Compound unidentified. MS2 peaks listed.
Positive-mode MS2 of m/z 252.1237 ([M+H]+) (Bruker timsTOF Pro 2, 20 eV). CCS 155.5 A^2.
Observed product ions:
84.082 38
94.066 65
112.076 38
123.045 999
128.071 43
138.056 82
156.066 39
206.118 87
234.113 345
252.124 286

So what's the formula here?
C13H17NO4
Which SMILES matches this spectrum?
C(=O)(c1ccc(CC)o1)N1CCCC(C(=O)O)C1
